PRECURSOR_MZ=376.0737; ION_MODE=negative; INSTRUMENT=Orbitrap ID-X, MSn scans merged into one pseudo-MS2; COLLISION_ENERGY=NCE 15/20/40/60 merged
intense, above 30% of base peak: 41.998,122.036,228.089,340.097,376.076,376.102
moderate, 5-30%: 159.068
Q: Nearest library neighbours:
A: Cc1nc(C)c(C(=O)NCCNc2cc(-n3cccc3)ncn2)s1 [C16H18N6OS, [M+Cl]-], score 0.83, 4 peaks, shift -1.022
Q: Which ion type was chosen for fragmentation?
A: [M+Cl]-
Q: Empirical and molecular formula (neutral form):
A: C17H16ClN5O
Q: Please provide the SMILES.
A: c1(C(=O)NCCNc2cc(-n3cccc3)ncn2)ccccc1Cl
